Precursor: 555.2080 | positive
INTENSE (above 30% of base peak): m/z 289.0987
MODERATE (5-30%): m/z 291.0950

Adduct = [2M+Na]+
Neutral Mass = 266.1089
Formula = C13H18N2O2S
Instrument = Bruker timsTOF Pro 2
Collision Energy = 20/40/60 eV combined
Ccs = 223.1
